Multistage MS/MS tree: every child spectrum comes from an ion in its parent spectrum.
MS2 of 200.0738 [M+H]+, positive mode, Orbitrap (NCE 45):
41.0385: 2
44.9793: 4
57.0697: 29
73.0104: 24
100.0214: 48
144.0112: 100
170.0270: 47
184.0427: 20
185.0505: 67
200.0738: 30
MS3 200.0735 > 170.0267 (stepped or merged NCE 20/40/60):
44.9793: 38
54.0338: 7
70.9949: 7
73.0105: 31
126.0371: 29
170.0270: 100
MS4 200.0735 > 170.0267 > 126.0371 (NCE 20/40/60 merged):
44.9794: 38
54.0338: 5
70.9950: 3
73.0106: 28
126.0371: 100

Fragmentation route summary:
C9H14NO2S+ -(C2H6)-> C7H8NO2S+ -(CO2)-> C6H8NS+
- Molecular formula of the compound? C9H13NO2S
- Best-matching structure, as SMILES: Cc1nc(C(C)(C)C)sc1C(=O)O
- What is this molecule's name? 2-tert-butyl-4-methyl-1,3-thiazole-5-carboxylic acid
